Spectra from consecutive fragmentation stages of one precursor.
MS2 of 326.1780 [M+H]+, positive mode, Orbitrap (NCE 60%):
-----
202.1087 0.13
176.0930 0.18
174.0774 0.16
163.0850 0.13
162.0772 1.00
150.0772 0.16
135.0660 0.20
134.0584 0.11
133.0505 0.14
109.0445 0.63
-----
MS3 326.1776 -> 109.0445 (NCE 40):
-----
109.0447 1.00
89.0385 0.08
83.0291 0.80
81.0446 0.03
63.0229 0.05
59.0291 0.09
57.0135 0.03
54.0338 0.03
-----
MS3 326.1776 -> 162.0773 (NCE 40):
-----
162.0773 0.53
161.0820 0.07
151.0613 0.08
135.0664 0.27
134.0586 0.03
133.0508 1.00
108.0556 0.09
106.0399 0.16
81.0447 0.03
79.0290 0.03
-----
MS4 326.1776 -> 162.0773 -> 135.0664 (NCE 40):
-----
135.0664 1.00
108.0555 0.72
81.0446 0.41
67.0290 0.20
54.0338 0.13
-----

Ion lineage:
C18H21FN5+ -(C11H15N5)-> C7H6F+
C18H21FN5+ -(C11H13F)-> C7H8N5+ -(CHN)-> C6H7N4+
Question: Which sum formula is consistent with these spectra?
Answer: C18H20FN5
Question: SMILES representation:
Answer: Cn1cnc2c(N3CCC(Cc4ccc(F)cc4)CC3)ncnc21
